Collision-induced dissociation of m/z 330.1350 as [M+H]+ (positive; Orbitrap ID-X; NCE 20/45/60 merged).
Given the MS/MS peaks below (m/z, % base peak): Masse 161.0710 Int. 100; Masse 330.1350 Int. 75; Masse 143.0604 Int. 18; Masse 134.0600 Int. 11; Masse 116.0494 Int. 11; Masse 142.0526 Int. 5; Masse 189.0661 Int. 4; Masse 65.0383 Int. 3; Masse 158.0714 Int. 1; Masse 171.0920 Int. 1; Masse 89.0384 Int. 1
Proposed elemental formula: C19H15N5O
Please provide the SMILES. O=C(c1cc(-n2cccc2)ccn1)N1CCn2c1nc1ccccc12
